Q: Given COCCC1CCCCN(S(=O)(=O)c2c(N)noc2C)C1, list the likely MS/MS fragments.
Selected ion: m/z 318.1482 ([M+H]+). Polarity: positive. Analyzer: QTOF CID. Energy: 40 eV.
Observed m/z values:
Minor [<5%]: 79.055 [C6H7+]; 95.086 [C7H11+]; 97.040 [C4H5N2O+]; 97.089 [C6H11N+]; 178.029; 179.013; 204.044 [C6H10N3O3S+]. Intermediate [5-30%]: 81.070 [C6H9+]; 96.081 [C6H10N+]; 98.097 [C6H12N+]; 109.101 [C8H13+]; 124.113 [C8H14N+]; 125.120 [C8H15N+]; 142.123 [C8H16NO+]; 173.002 [C5H5N2O3S+]; 190.028 [C5H8N3O3S+]. Dominant [>30%]: 82.066 [C5H8N+]; 110.097 [C7H12N+]; 161.002 [C4H5N2O3S+].
CCS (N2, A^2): 164.5
